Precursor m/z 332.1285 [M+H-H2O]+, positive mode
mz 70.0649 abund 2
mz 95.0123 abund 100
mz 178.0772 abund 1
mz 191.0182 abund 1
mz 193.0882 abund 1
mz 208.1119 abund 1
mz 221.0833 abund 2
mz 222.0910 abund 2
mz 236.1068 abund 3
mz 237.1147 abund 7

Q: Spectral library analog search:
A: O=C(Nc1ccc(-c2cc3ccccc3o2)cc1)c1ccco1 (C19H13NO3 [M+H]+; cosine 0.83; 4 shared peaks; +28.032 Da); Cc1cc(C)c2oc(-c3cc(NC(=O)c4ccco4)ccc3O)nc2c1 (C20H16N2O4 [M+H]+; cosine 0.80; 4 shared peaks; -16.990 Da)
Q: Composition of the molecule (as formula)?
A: C21H19NO4
Q: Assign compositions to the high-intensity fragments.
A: 237.1147 C16H15NO+, 95.0123 C5H3O2+
Q: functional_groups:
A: amide; ketone; benzene ring; furan
Q: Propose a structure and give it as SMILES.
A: Cc1ccc(C(=O)C(C)Oc2cccc(NC(=O)c3ccco3)c2)cc1
Q: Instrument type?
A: Orbitrap ID-X
Q: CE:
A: NCE 60
